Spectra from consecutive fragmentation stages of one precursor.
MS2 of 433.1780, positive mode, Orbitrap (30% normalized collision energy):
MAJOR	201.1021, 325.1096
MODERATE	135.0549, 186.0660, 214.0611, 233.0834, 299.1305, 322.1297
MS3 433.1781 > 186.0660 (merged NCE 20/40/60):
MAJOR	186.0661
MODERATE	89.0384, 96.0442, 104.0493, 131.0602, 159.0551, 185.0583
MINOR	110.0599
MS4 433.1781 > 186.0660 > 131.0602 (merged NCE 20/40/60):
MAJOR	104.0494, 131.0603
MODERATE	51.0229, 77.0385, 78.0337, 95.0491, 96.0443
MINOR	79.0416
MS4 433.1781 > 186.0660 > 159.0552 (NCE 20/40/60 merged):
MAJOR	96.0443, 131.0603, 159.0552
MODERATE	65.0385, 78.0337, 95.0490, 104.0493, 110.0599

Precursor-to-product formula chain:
C23H22FN6O2+ -(C13H14FN3O)-> C10H8N3O+ -(C2HNO)-> C8H7N2+
C23H22FN6O2+ -(C13H14FN3O)-> C10H8N3O+ -(CHN)-> C9H7N2O+
Adduct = [M+H]+
Formula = C23H21FN6O2
Smiles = Cc1cccc(NC(=O)C2CCCN(c3ncnc4onc(-c5ccc(F)cc5)c34)C2)n1
